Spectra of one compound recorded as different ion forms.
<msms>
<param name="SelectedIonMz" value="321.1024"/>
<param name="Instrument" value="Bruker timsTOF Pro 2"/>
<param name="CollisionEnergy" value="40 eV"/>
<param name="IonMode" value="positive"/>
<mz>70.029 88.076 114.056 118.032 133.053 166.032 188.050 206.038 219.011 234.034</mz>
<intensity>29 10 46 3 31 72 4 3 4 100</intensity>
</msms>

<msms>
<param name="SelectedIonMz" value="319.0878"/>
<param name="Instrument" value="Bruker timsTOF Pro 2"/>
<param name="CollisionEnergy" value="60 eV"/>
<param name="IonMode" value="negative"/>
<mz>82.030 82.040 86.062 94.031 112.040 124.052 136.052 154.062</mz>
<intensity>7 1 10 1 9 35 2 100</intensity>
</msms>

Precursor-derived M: 320.0951 from 321.1024 as [M+H]+; 320.0951 from 319.0878 as [M-H]-.
formula: C14H16N4O3S
fragments: from the [M-H]- precursor, 112.040 C5H6NO2-; 86.062 C4H8NO-; 82.030 C4H4NO-
smiles: COc1cccc(-c2nsc(NC(=O)N3CCOCC3)n2)c1
